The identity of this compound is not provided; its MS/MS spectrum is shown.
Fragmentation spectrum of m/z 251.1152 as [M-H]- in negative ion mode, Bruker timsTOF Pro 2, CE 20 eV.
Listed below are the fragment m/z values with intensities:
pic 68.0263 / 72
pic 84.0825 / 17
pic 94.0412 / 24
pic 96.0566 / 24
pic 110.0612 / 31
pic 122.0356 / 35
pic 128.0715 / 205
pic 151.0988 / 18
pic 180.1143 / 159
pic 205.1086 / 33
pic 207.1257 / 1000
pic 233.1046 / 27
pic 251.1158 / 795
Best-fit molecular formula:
C11H16N4O3
Q: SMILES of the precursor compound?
C(C)(C(=O)N1CCCCC1C(=O)O)n1cncn1
